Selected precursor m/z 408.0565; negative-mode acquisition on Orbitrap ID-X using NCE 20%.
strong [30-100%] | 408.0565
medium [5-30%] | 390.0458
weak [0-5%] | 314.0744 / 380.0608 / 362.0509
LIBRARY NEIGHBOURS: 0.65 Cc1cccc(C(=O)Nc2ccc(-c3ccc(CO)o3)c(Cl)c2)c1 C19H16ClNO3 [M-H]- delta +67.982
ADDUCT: [M-H]-
NEUTRAL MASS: 409.0651
FORMULA: C14H15F3N3O6P
GROUPS: aniline nitrogen, benzene ring, morpholine, trifluoromethyl
SMILES: O=c1[nH]c2cc(C(F)(F)F)c(N3CCOCC3)cc2n(CP(=O)(O)O)c1=O
NAME: Fanapanel
